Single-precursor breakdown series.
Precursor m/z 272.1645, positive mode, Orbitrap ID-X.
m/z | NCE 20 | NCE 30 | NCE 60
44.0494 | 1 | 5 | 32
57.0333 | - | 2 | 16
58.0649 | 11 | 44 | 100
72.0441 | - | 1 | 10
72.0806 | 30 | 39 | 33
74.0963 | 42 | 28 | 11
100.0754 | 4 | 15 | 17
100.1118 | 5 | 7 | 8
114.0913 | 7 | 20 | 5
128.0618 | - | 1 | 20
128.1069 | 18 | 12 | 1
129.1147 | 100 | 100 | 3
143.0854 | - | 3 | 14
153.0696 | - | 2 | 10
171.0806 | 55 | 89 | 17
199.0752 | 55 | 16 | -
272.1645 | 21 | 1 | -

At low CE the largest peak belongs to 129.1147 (C7H15NO+); by high CE, 58.0649 (C3H8N+) is largest.
Which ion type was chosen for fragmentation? [M+H]+. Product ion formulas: 199.0752 C13H11O2+, 171.0806 C12H11O+, 153.0696 C12H9+, 143.0854 C11H11+, 129.1147 C7H15NO+, 128.1069 C7H14NO+, 128.0618 C10H8+, 114.0913 C6H12NO+. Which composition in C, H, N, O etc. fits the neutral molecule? C17H21NO2. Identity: Napropamide. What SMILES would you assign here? c1(OC(C)C(=O)N(CC)CC)cccc2ccccc12.
